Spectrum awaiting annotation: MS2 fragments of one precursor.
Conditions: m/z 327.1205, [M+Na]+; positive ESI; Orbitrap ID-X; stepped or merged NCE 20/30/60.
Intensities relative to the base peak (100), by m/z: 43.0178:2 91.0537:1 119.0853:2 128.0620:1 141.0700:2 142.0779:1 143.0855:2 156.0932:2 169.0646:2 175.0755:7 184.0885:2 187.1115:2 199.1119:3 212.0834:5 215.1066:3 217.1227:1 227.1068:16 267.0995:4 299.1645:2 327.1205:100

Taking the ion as [M+Na]+, the neutral mass is 327.1205 - 22.9892 = 304.1313 Da.
Against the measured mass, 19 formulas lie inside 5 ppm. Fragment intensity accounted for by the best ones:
C8H22FN4O5P +0.3 ppm, 83%
C17H20O5 +0.7 ppm, 95%
C10H20N6O3S -1.6 ppm, 78%
The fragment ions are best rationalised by C17H20O5 (delta +0.7 ppm, RDBE 8).
Taking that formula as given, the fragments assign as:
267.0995 C15H16NaO3+, loss of acetic acid (C2H4O2)
227.1068 C15H15O2+, loss of C2H5NaO3
212.0834 C14H12O2+, loss of C3H8NaO3
175.0755 C11H11O2+, loss of C6H9NaO3
Likely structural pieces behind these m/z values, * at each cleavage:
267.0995 *C1c2c(C)coc2C(=O)C23OC2CCC(C)C13C
The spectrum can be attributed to 1,10-Epoxydecompositin, C17H20O5, CC(=O)OC1c2c(C)coc2C(=O)C23OC2CCC(C)C13C.
Classification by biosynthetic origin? Terpenoids / Sesquiterpenoids
